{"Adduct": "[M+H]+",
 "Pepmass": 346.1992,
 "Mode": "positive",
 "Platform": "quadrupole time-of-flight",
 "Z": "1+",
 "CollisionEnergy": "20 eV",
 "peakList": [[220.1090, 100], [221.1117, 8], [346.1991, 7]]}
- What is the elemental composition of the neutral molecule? C16H23N7O2
- Single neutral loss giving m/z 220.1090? C5H10N4
- Any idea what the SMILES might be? CC(C)n1ncnc1NC(=O)C1CCC(=O)N(C)C1c1nccn1C
